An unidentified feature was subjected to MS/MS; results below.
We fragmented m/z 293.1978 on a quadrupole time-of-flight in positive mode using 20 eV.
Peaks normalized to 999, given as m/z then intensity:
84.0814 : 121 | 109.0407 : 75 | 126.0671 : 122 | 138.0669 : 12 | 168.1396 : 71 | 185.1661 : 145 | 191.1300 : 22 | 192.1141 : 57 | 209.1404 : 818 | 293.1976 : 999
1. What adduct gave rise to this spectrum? [M+H]+
2. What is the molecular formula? C15H24N4O2
3. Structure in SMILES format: Cc1nc(C(=O)NC2CCN(C(=O)CC(C)C)CC2)c[nH]1
